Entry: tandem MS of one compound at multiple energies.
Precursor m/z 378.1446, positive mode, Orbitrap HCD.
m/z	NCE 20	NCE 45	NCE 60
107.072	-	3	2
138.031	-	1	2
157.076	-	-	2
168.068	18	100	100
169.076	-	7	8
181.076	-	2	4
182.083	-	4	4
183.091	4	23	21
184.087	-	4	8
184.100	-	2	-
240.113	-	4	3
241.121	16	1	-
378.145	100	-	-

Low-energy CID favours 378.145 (C21H20N3O4+), whereas high-energy CID favours 168.068 (C11H8N2+).
Note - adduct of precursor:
[M+H]+
Q: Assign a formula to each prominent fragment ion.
168.068 C11H8N2+
Empirical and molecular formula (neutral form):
C21H19N3O4
Give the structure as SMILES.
O(c1ccc2c(c1)OCO2)C(C)C(=O)NCc1cccnc1-c1ccncc1
